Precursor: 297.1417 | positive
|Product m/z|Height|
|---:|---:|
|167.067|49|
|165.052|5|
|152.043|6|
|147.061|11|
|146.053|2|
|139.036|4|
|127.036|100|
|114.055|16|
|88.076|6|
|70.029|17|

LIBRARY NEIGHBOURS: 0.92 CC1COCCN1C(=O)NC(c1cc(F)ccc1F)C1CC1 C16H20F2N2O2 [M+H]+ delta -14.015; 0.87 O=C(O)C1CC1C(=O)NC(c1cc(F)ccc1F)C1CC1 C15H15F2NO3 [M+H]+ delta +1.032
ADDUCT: [M+H]+
FORMULA: C15H18F2N2O2
PRECURSOR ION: C15H19F2N2O2+
FRAGMENTS: 167.067 C10H9F2+, 165.052 C10H7F2+, 152.043 C9H6F2+, 147.061 C10H8F+, 127.036 C7H5F2+, 114.055 C5H8NO2+, 88.076 C4H10NO+, 70.029 C3H4NO+
SMILES: Fc1ccc(F)c(C(NC(=O)N2CCOCC2)C2CC2)c1
INSTRUMENT: Bruker timsTOF Pro 2
COLLISION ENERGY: 40 eV
CCS: 166.3
